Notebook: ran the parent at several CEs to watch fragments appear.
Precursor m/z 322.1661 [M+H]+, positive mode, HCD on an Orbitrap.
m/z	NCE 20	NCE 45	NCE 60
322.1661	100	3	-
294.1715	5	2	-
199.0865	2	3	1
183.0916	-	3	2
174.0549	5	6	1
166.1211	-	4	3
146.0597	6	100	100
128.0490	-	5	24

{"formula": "C18H19N5O", "name": "2-[3-(PROPAN-2-YL)-5H,6H,7H,8H-[1,2,4]TRIAZOLO[4,3-A]PYRAZINE-7-CARBONYL]QUINOLINE", "smiles": "C1Cn2c(nnc2C(C)C)CN1C(=O)c1ccc2ccccc2n1"}
